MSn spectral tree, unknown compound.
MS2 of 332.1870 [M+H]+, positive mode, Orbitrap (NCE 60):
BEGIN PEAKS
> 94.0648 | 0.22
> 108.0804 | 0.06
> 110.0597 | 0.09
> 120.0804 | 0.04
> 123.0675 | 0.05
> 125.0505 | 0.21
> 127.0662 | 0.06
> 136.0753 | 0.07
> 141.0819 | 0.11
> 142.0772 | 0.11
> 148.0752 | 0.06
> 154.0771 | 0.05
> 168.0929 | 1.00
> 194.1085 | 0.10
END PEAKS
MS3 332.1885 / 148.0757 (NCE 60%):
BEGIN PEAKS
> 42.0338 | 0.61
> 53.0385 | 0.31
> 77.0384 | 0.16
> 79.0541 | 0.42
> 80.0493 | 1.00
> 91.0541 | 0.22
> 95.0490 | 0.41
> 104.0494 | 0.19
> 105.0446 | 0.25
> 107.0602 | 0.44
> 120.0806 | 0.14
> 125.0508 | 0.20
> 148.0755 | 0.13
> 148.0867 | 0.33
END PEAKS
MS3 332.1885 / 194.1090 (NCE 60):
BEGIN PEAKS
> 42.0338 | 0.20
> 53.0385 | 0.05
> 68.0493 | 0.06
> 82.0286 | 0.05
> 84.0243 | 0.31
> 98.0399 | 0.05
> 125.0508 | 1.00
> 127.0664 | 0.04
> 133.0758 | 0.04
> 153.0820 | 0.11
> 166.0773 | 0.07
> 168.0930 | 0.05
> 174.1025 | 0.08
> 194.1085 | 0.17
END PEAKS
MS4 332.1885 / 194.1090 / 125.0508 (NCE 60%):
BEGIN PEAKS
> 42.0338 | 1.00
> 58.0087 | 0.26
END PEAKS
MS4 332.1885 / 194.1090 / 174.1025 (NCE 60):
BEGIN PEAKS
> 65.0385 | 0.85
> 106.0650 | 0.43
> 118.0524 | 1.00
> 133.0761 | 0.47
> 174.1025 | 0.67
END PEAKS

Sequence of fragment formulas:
C17H23FN5O+, minus C8H13FN4 gives C9H10NO+
C17H23FN5O+, minus C7H10N2O gives C10H13FN3+, minus C4H7N gives C6H6FN2+
C17H23FN5O+, minus C7H10N2O gives C10H13FN3+, minus FH gives C10H12N3+
Molecular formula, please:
C17H22FN5O
Structure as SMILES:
Cc1nc(C)c(F)c(N2CCN(Cc3ccn(C)c(=O)c3)CC2)n1
